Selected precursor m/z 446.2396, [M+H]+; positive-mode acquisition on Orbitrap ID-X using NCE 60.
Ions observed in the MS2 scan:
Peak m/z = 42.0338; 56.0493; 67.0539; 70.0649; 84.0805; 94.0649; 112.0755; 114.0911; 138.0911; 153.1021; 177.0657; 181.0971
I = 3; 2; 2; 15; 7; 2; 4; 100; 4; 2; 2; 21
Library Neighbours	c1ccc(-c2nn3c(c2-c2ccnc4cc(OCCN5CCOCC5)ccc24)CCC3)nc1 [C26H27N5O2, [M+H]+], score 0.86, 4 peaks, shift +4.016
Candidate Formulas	C20H33F2N5O2S (0.0 ppm), C22H31N5O5 (-0.4 ppm), C25H30F3N3O (-4.0 ppm), C19H38ClF2N3O2S (-4.1 ppm); 49 CHNOPSFCl formulas within 5 ppm
Formula	C22H31N5O5
Fragments	181.0971 C9H13N2O2+; 114.0911 C6H12NO+; 70.0649 C4H8N+
Diagnostic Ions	84.0805 = tetrahydropyridinium (piperidine type)
Smiles	COc1ccc(-c2noc(N3CCC(C(=O)NCCN4CCOCC4)CC3)n2)cc1OC
Name	1-[3-(3,4-DIMETHOXYPHENYL)-1,2,4-OXADIAZOL-5-YL]-N-[2-(MORPHOLIN-4-YL)ETHYL]PIPERIDINE-4-CARBOXAMIDE
